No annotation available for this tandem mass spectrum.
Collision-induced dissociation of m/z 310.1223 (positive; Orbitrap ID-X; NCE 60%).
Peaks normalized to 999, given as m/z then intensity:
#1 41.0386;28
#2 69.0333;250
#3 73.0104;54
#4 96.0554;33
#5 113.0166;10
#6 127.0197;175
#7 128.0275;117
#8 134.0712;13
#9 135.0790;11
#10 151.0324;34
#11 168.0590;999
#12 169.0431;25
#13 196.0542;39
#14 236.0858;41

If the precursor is [M+H]+, then M = 310.1223 - 1.0073 = 309.1150 Da.
5 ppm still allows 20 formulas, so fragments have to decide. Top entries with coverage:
C14H19N3O3S +1.0 ppm, 100%
C11H20FN3O4S -2.7 ppm, 95%
C9H20ClN7OS +3.8 ppm, 95%
C8H20N7O2PS +4.3 ppm, 100%
Rather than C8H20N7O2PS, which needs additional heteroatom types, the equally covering C14H19N3O3S is selected (+1.0 ppm, RDBE 7).
Interpretation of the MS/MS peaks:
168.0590 C7H10N3S+, loss of C7H10O3
128.0275 C4H6N3S+, loss of C10H14O3
127.0197 C4H5N3S+, loss of C10H15O3
73.0104 C3H5S+, loss of C11H15N3O3
69.0333 C4H5O+, loss of C10H15N3O2S
Spectrum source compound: CCOC(=O)C(CC)Sc1ccc(NC(=O)C2CC2)nn1, C14H19N3O3S.
